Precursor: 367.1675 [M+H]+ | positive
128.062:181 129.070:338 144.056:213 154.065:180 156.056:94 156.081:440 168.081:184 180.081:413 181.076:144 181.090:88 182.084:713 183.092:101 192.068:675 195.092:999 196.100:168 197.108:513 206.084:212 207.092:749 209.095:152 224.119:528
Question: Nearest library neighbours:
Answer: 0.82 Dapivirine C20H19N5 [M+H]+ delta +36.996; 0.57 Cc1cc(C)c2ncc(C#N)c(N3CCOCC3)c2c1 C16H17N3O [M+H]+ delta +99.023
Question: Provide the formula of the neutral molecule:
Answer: C22H18N6
Question: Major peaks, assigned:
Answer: 224.119 C14H14N3+, 207.092 C14H11N2+, 206.084 C14H10N2+, 182.084 C12H10N2+, 156.081 C11H10N+, 154.065 C11H8N+, 129.070 C10H9+, 128.062 C10H8+
Question: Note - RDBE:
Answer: 17
Question: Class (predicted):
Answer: Benzene and substituted derivatives / Benzonitriles
Question: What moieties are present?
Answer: aniline nitrogen; nitrile; benzene ring; pyrimidine
Question: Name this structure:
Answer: Rilpivirine
Question: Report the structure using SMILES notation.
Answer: Cc1cc(C=CC#N)cc(C)c1Nc1ccnc(Nc2ccc(C#N)cc2)n1
Question: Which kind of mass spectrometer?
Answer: Orbitrap ID-X
Question: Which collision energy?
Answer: NCE 60%
